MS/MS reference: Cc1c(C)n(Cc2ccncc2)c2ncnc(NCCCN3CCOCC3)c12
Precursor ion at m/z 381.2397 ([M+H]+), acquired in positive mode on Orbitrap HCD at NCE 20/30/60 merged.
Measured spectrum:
161.0821	3
187.0978	3
201.1135	11
202.1212	34
253.1321	3
266.1401	16
294.1714	100
381.2392	51
